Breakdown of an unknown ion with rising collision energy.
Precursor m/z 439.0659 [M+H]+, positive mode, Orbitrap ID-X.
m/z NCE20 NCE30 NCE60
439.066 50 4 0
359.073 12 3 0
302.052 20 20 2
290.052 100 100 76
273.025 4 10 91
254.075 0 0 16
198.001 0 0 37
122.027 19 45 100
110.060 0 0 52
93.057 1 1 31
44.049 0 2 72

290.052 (C14H13ClN3S+) is most intense at low collision energy but is overtaken by 122.027 (C3H8NO2S+) at high collision energy.
FRAGMENTS: 359.073 C17H16ClN4OS+; 302.052 C15H13ClN3S+; 290.052 C14H13ClN3S+; 273.025 C14H10ClN2S+; 254.075 C14H12N3S+; 122.027 C3H8NO2S+; 93.057 C6H7N+; 44.049 C2H6N+
FORMULA: C18H19ClN4O3S2
SMILES: Cc1cc(Cl)cc2sc(N(Cc3ccccn3)C(=O)CN(C)S(C)(=O)=O)nc12
